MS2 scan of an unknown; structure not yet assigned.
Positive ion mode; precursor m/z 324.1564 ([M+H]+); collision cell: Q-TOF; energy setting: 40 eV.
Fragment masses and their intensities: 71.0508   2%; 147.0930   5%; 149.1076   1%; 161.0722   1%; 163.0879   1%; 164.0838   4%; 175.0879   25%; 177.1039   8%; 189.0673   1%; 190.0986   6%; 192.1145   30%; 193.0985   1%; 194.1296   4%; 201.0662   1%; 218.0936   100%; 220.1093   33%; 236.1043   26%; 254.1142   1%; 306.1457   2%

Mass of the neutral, [M+H]+ basis: 324.1564 - 1.0073 = 323.1491 Da
For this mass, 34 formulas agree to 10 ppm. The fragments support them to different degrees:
C16H17N7O -1.0 ppm, 88%
C15H21N3O5 +3.1 ppm, 99%
C13H18FN7O2 -4.6 ppm, 98%
C14H22N5O2P -6.2 ppm, 88%
C9H22N7O4P +6.3 ppm, 95%
Scoring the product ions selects C15H21N3O5 (mass error +3.1 ppm, RDBE 7).
Can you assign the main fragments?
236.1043 C11H14N3O3+, loss of C4H8O2
220.1093 C11H14N3O2+, loss of C4H8O3
218.0936 C11H12N3O2+, loss of C4H10O3
192.1145 C10H14N3O+, loss of C5H8O4
175.0879 C10H11N2O+, loss of C5H11NO4
Here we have 4-methyl-2-{1-[(oxolan-3-yloxy)carbonyl]piperidin-4-yl}-1H-imidazole-5-carboxylic acid, C15H21N3O5, whose SMILES is Cc1nc(C2CCN(C(=O)OC3CCOC3)CC2)[nH]c1C(=O)O.
